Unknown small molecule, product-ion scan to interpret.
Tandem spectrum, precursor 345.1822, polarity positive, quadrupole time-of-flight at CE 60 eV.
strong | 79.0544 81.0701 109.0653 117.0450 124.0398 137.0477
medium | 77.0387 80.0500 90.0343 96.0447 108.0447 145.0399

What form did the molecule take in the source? [M+H]+
Parent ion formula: C19H25N2O4+
Which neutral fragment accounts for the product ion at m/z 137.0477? C12H18NO2
Q: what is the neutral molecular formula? C19H24N2O4
Compute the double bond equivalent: 9
Groups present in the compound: amide, methoxy, benzene ring
Resolved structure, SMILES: c1cc(NC(=O)C2C3CCCC32)cc(OCC(=O)NC2CC2)c1OC
Proposed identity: N-{3-[(cyclopropylcarbamoyl)methoxy]-4-methoxyphenyl}bicyclo[3.1.0]hexane-6-carboxamide
